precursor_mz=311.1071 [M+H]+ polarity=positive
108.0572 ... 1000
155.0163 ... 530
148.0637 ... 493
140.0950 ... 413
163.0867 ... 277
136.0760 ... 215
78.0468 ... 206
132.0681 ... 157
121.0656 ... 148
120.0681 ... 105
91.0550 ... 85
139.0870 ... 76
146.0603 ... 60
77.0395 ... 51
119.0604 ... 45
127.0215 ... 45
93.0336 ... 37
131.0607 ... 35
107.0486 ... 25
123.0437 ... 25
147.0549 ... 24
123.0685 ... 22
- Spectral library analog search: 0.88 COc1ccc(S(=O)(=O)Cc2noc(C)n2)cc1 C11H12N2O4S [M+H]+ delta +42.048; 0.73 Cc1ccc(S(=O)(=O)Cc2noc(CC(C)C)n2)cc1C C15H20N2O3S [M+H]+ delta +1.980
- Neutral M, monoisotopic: 310.0987
- From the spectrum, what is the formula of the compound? C14H18N2O4S
- Label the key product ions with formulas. 155.0163 C7H7O2S+, 140.0950 C7H12N2O+, 120.0681 C7H8N2+, 108.0572 C7H8O+, 78.0468 C6H6+
- From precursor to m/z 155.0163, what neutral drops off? C7H12N2O2
- Structural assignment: COc1ccc(S(=O)(=O)Cc2noc(C(C)(C)C)n2)cc1
- Instrument: Bruker timsTOF Pro 2
- Which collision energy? 40 eV
